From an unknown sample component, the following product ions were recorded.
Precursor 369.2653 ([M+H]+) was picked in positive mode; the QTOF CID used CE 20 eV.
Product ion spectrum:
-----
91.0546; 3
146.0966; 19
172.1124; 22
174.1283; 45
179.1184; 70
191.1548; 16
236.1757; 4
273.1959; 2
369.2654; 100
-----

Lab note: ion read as [M+H]+, so M = 369.2653 - 1.0073 = 368.2580 Da.
At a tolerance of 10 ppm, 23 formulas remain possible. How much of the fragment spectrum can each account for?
C22H32N4O +1.1 ppm, 100%
C19H33FN4O2 -2.0 ppm, 87%
C20H37N2O2P -3.4 ppm, 85%
C15H29FN10 +5.3 ppm, 61%
C19H36N4OS -8.0 ppm, 87%
C22H32N4O was retained as the molecular formula: +1.1 ppm, RDBE 9, best fragment agreement.
Assign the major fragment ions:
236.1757 C13H22N3O+, loss of C9H11N
191.1548 C12H19N2+, loss of C10H14N2O
179.1184 C10H15N2O+, loss of C12H18N2
174.1283 C12H16N+, loss of C10H17N3O
172.1124 C12H14N+, loss of C10H19N3O
146.0966 C10H12N+, loss of C12H21N3O
91.0546 C7H7+, loss of C15H26N4O; benzyl/tropylium
Formula C22H32N4O - structure CCn1cc(C2OCCCC2NC2CCN(Cc3ccccc3)CC2)cn1.
